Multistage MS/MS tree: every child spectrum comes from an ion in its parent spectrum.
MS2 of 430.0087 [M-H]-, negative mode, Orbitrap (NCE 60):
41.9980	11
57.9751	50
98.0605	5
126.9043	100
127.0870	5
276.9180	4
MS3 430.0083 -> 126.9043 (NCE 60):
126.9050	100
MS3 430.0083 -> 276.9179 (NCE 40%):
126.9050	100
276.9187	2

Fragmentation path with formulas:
C15H17IN3O2S- -(C15H17N3O2S)-> I-
formula	C15H18IN3O2S
smiles	CCC1C(=O)NCCN1C(=S)NC(=O)c1ccc(C)c(I)c1
